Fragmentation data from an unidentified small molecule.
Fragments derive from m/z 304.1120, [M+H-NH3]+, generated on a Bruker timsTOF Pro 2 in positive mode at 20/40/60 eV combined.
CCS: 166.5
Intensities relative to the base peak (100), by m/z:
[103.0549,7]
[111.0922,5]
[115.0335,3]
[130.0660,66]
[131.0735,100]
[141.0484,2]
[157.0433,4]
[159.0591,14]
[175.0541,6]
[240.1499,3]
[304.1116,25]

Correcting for [M+H-NH3]+, the parent compound comes out at 304.1120 + 16.0193 = 320.1313 Da.
Got 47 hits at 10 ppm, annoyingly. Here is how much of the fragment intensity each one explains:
C7H22ClFN8OS +0.9 ppm, 90%
C12H21FN4O3S -1.8 ppm, 99%
C15H20N4O2S +1.8 ppm, 99%
Equal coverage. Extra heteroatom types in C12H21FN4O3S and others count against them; C15H20N4O2S stands (+1.8 ppm, RDBE 8).
Annotated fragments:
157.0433 C6H9N2OS+, loss of C9H9NO
131.0735 C9H9N+, loss of C6H9N2O2S
130.0660 C9H8N+, loss of C6H10N2O2S
111.0922 C6H11N2+, loss of C9H7NO2S
103.0549 C8H7+, loss of C7H11N3O2S
Rough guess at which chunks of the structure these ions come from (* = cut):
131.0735 *C1Cc2ccccc2C1N
130.0660 *C1Cc2ccccc2C1N
111.0922 *c1cn(CC)c(C)n1
Pretty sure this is CCn1cc(S(=O)(=O)NC2Cc3ccccc3C2N)nc1C - formula checks out as C15H20N4O2S.
